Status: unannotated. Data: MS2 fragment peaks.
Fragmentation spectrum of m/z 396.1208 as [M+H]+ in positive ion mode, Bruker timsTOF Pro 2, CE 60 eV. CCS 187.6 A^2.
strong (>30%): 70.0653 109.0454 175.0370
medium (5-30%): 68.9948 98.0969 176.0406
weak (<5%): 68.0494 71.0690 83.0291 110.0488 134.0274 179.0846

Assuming [M+H]+, subtracting the adduct gives 396.1208 - 1.0073 = 395.1135 Da for the neutral.
Within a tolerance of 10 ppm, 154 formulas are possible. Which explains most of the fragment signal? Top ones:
C16H16F3N7S -1.2 ppm, 99%
C10H15F6N7O3 -1.3 ppm, 99%
C13H14F5N7O2 +1.5 ppm, 99%
C17H22Cl2F3N3 -1.9 ppm, 98%
C15H20F3N3O4S +2.2 ppm, 99%
Both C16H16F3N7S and C15H20F3N3O4S rationalize the MS/MS pattern to the same extent, and the correct formula is C15H20F3N3O4S (+2.2 ppm, RDBE 6).
Proposed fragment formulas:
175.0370 C8H6F3O+, loss of C7H15N3O3S
70.0653 C4H8N+, loss of C11H13F3N2O4S; pyrrolinium (proline/pyrrolidine immonium)
68.9948 CF3+, loss of C14H21N3O4S
68.0494 C4H6N+, loss of C11H15F3N2O4S
Fragmentation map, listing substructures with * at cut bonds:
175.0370 *Cc1ccc(OC(F)(F)F)cc1
70.0653 *C1CCN(*)C1
68.9948 *C(F)(F)F
68.0494 *C1CCN(*)C1
Record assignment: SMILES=CCNS(=O)(=O)C1CCN(C(=O)NCc2ccc(OC(F)(F)F)cc2)C1; formula=C15H20F3N3O4S
